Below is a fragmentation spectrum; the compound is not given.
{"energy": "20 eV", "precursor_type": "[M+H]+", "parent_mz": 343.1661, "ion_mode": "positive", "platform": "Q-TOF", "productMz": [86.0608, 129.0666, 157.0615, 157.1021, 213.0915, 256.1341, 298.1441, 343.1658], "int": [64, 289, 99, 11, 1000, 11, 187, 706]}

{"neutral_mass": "342.1580", "precursor_ion": "C19H23N2O4+", "fragments": "298.1441 C18H20NO3+; 213.0915 C14H13O2+; 129.0666 C5H9N2O2+", "neutral_losses": "CH3NO (formamide (or NH3 + CO)) to 298.1441", "formula": "C19H22N2O4", "rdbe": "10", "groups": "amide; benzene ring; morpholine; furan", "smiles": "CC(C)c1cccc(-c2ccc(C(=O)N3CCOC(C(N)=O)C3)o2)c1"}
